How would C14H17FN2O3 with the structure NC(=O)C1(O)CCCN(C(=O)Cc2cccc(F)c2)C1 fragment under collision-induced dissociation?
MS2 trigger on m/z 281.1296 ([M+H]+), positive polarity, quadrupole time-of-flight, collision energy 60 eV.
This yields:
strong (>30%): 109.0454 [C7H6F+]
medium (5-30%): 82.0657 [C5H8N+] 83.0296 84.0817 [C5H10N+] 100.0761 [C5H10NO+] 110.0604 [C6H8NO+]
weak (<5%): 67.0422 [C4H5N+] 71.0497 [C4H7O+] 89.0394 98.0599 [C5H8NO+] 116.0714 [C5H10NO2+]
CCS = 159.7
